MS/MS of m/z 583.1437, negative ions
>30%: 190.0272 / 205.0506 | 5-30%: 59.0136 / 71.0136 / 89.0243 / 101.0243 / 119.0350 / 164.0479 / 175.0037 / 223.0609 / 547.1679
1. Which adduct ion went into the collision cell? [M+Cl]-
2. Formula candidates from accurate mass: C23H32O15 (+0.3 ppm), C18H37N4O9PS2 (+0.6 ppm), C28H28F4N2O3S (-2.5 ppm), C20H31F2N8O2PS2 (+4.7 ppm); 303 CHNOPSFCl formulas within 5 ppm
3. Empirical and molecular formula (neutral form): C23H32O15
4. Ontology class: Cinnamic acids and derivatives / Hydroxycinnamic acids and derivatives
5. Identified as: Sibiricose A6
6. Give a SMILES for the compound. COc1cc(C=CC(=O)OC2C(O)C(CO)OC2(CO)OC2OC(CO)C(O)C(O)C2O)cc(OC)c1O
7. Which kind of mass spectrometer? Orbitrap ID-X, MSn scans merged into one pseudo-MS2
8. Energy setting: stepped or merged NCE 15/20/40/60
